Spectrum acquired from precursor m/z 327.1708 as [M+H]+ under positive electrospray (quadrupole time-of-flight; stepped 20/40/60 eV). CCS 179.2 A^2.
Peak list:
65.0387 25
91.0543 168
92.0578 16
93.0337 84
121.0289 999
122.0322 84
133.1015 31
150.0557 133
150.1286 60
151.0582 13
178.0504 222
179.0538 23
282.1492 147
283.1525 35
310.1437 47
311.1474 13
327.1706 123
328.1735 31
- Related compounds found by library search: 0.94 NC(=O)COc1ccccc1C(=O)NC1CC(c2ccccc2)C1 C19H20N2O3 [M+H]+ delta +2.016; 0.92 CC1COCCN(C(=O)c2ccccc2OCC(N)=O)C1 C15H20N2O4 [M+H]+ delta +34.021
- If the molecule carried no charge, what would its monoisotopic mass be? 326.1630
- Possible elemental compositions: C12H22N8OS (-0.6 ppm), C10H24FN6O3P (+1.1 ppm), C19H22N2O3 (+1.5 ppm), C9H20F6N6 (-5.6 ppm); 39 CHNOPSFCl formulas within 10 ppm
- Identify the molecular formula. C19H22N2O3
- Double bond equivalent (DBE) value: 10
- Which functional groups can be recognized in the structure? amide; benzene ring
- Structural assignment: CCC(CNC(=O)c1ccccc1OCC(N)=O)c1ccccc1
